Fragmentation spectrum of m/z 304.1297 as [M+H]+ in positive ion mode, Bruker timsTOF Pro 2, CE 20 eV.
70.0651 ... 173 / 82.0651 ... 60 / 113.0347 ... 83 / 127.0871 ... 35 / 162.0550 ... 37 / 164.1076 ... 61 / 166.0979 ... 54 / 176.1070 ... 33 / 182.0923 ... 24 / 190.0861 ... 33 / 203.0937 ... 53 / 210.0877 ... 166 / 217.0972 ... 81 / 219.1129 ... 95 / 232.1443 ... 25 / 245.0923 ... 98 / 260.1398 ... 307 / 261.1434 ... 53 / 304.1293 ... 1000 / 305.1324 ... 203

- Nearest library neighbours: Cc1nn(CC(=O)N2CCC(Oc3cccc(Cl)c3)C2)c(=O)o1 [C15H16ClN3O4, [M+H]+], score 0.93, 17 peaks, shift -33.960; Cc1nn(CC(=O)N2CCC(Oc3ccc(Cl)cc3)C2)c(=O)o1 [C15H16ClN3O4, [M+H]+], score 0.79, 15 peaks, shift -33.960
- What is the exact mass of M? 303.1219
- Provide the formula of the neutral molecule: C15H17N3O4
- Candidate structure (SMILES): Cc1nn(CC(=O)N2CCC(Oc3ccccc3)C2)c(=O)o1
